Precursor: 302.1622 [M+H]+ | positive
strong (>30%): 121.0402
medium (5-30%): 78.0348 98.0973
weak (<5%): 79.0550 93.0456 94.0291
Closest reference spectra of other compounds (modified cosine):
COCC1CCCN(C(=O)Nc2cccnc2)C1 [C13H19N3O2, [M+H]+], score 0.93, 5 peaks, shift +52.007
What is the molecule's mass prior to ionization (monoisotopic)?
301.1539
Anyone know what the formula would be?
C15H19N5O2
What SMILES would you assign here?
Cc1nc(C2CCCCCN2C(=O)Nc2cccnc2)no1
Instrument:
Bruker timsTOF Pro 2
CE:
60 eV
Collision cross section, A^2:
174.6
